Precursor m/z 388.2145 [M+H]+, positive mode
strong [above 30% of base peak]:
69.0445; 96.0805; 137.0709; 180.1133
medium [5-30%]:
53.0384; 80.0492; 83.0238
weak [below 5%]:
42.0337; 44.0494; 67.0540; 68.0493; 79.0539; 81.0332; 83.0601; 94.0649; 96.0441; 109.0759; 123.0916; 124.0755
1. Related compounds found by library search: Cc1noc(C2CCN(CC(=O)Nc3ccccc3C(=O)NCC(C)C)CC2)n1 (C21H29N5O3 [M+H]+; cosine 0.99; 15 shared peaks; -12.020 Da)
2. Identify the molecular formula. C20H26FN5O2
3. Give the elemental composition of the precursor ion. C20H27FN5O2+
4. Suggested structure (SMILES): Cc1noc(C2CCN(CC(=O)N3CCN(c4ccccc4F)CC3)CC2)n1
5. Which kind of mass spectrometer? Orbitrap ID-X
6. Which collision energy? NCE 60
